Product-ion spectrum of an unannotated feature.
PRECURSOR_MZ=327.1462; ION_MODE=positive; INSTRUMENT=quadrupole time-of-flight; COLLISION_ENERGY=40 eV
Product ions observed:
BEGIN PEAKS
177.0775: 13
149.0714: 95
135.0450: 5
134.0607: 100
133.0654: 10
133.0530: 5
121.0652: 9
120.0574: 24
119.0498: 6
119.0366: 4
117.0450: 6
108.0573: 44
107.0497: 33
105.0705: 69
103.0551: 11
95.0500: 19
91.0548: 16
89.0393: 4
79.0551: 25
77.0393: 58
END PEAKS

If [M+H]+ is correct, the neutral compound is 327.1462 - 1.0073 = 326.1389 Da.
Searched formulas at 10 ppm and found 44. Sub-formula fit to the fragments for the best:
C14H19FN4O4 -0.3 ppm, 100%
C10H18N10OS +1.1 ppm, 100%
C15H23N2O4P -1.9 ppm, 100%
C16H23ClN2O3 -2.4 ppm, 100%
C17H18N4O3 +3.2 ppm, 100%
Coverage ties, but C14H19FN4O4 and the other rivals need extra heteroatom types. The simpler C17H18N4O3 is right (+3.2 ppm; RDBE 11).
Reading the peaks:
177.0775 C8H9N4O+, loss of C9H10O2
133.0654 C9H9O+, loss of C8H10N4O2
107.0497 C7H7O+, loss of C10H12N4O2
105.0705 C8H9+, loss of C9H10N4O3
103.0551 C8H7+, loss of C9H12N4O3
95.0500 C6H7O+, loss of C11H12N4O2
91.0548 C7H7+, loss of C10H12N4O3
79.0551 C6H7+, loss of C11H12N4O3
77.0393 C6H5+, loss of C11H14N4O3; phenyl
Explained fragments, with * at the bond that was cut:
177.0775 *n1nnc(-c2cccc(OC)c2)n1
133.0654 *CC(*)COc1ccccc1
95.0500 *Oc1ccccc1
79.0551 *c1ccccc1
The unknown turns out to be 1-[5-(3-methoxyphenyl)-2H-1,2,3,4-tetrazol-2-yl]-3-phenoxypropan-2-ol; its formula is C17H18N4O3 and its SMILES is c1cccc(OCC(O)Cn2nnc(-c3cccc(OC)c3)n2)c1.
